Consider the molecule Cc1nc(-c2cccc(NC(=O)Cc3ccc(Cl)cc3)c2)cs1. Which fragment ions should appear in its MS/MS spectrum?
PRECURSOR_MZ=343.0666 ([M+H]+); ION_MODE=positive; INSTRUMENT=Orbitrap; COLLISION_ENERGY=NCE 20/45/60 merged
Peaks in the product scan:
{"peakList": [[106.0652,9],[117.0574,15],[125.0153,33],[149.0295,4],[150.0373,32],[191.0639,52],[343.0663,100]]}
